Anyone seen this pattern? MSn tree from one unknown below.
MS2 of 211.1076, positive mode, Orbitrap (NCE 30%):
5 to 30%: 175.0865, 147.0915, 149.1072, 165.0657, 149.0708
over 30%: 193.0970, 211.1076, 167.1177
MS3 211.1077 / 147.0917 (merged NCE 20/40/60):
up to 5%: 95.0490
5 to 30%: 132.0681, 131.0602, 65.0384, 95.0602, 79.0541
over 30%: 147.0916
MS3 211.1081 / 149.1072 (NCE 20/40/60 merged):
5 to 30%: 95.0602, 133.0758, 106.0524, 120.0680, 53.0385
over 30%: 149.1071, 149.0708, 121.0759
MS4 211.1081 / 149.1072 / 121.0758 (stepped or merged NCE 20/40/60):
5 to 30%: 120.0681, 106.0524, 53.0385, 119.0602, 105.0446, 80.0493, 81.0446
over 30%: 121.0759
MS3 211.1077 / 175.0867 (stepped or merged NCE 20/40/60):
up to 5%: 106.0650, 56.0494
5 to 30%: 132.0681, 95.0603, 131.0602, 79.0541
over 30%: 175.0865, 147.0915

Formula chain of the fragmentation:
C10H15N2O3+, minus CH4O3 gives C9H11N2+
C10H15N2O3+, minus CH2O3 gives C9H13N2+, minus C2H4 gives C7H9N2+
C10H15N2O3+, minus H4O2 gives C10H11N2O+
Identify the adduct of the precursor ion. [M+H]+
What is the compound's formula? C10H14N2O3
Give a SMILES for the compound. Cn1ccnc1C1OCCCC1C(=O)O
